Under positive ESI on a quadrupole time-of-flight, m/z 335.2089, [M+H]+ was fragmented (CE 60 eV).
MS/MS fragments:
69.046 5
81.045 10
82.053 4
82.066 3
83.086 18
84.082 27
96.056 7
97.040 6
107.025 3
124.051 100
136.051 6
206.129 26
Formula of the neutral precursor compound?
C17H26N4O3
Suggested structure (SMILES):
Cn1cc(NC(=O)N2CCC(C)(C(=O)O)C2)c(C2CCCCC2)n1
